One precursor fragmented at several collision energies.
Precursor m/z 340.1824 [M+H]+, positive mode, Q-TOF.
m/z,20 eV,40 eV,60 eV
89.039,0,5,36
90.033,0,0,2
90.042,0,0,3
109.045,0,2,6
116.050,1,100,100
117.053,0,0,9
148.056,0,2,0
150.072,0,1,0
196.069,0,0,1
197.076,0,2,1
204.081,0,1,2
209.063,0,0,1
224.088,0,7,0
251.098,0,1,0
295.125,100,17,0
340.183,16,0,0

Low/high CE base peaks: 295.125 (C18H16FN2O+) / 116.050 (C8H6N+).
Predicted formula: C20H22FN3O. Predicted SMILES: CN(C)CCN(Cc1cccc(C#N)c1)C(=O)Cc1cccc(F)c1.
